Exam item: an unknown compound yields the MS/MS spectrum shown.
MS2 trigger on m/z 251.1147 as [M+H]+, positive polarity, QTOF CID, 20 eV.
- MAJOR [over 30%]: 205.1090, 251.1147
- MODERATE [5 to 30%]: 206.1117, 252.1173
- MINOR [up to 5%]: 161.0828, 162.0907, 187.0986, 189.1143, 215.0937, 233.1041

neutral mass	250.1066
formula	C11H14N4O3
rdbe	7
groups	carboxylic acid; alcohol; pyrazole
smiles	Cc1cc2c(NCC(C)(O)C(=O)O)nccn2n1
